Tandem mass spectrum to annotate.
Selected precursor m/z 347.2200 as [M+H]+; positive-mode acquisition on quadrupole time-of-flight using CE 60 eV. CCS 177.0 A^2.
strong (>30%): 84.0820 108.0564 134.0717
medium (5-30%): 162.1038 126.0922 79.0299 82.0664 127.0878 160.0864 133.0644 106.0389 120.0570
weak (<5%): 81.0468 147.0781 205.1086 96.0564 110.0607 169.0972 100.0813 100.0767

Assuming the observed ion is [M+H]+, M is 347.2200 - 1.0073 = 346.2127 Da.
We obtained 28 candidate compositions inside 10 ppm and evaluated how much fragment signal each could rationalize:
C17H26N6O2 +2.9 ppm, 98%
C12H24F2N10 -7.6 ppm, 87%
C22H26N4 -8.7 ppm, 88%
Annotation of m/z 126.0922 as C7H12NO+ requires C17H26N6O2; C22H26N4 cannot supply it.
best_formula=C17H26N6O2 ppm_error=+2.9 rdbe=8
Candidate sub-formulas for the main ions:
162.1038 C9H12N3+, loss of C8H15N3O2
134.0717 C7H8N3+, loss of C10H19N3O2
126.0922 C7H12NO+, loss of C10H15N5O
108.0564 C5H6N3+, loss of C12H21N3O2
84.0820 C5H10N+, loss of C12H17N5O2; tetrahydropyridinium (piperidine type)
82.0664 C5H8N+, loss of C12H19N5O2
79.0299 C4H3N2+, loss of C13H24N4O2
Substructures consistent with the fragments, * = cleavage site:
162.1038 *C1CCN(c2ncccn2)CC1
126.0922 *CCCC(C*)NC(C)=O
79.0299 *c1ncccn1
Structure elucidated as CC(=O)NC1CCCN(C(=O)NC2CCN(c3ncccn3)CC2)C1; its formula is C17H26N6O2.
